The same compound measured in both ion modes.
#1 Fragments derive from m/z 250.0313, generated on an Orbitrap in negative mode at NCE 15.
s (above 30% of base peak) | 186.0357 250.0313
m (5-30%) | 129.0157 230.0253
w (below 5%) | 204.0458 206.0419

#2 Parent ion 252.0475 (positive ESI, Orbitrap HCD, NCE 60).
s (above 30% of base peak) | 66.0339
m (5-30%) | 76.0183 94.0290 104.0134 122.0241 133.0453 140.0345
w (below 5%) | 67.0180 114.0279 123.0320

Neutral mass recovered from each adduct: 251.0386 from 250.0313 as [M-H]-, 251.0402 from 252.0475 as [M+H]+.
Formula: C12H7F2NO3
Fragments: from the [M-H]- precursor, 230.0253 C12H5FNO3-, 186.0357 C11H5FNO-, 129.0157 C6H3F2O-
Smiles: c1(Oc2ccc(F)cc2F)cc(C(=O)O)ccn1
